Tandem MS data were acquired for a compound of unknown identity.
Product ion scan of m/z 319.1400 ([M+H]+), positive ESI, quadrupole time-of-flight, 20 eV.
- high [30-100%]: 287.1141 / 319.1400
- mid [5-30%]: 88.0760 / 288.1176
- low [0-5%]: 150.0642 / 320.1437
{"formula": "C15H18N4O4", "smiles": "COCCN1CC(C(=O)Nc2ccc3[nH]c(=O)[nH]c3c2)CC1=O", "name": "1-(2-methoxyethyl)-5-oxo-N-(2-oxo-2,3-dihydro-1H-1,3-benzodiazol-5-yl)pyrrolidine-3-carboxamide"}
